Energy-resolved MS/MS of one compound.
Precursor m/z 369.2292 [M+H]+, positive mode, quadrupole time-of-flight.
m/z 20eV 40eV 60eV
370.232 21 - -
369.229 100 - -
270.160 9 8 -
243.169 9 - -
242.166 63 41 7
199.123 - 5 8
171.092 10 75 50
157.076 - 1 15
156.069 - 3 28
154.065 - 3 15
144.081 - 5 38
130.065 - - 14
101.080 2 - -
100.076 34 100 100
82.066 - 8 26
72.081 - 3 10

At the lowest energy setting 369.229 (C21H29N4O2+) is the base peak; at the highest, 100.076 (C5H10NO+) is.
Fragments: 242.166 C15H20N3+, 171.092 C11H11N2+, 157.076 C10H9N2+, 156.069 C10H8N2+, 154.065 C11H8N+, 130.065 C9H8N+, 100.076 C5H10NO+, 82.066 C5H8N+
Formula: C21H28N4O2
Smiles: CC1OCCNC1C(=O)N1Cc2cnn(-c3ccccc3)c2CC(C)(C)C1
